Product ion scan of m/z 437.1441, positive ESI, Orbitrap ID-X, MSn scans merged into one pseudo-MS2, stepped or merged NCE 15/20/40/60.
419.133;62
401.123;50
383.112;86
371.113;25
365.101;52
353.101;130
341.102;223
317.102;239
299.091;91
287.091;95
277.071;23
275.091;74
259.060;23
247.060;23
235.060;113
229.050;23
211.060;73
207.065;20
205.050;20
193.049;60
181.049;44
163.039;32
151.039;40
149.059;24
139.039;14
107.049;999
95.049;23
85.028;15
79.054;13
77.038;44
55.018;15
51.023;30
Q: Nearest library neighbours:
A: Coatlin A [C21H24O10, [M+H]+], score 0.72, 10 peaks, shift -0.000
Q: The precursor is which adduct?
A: [M+H]+
Q: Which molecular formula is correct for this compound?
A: C21H24O10
Q: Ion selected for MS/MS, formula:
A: C21H25O10+
Q: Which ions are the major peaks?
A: 383.112 C21H19O7+; 353.101 C20H17O6+; 341.102 C19H17O6+; 317.102 C17H17O6+; 299.091 C17H15O5+; 287.091 C16H15O5+; 235.060 C12H11O5+; 107.049 C7H7O+
Q: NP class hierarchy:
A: Shikimates and Phenylpropanoids; Flavonoids
Q: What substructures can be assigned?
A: ketone; phenol; alcohol; benzene ring
Q: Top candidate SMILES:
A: O=C(CCc1ccc(O)cc1)c1c(O)cc(O)c(C2OC(CO)C(O)C(O)C2O)c1O
Q: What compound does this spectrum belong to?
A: Nothofagin
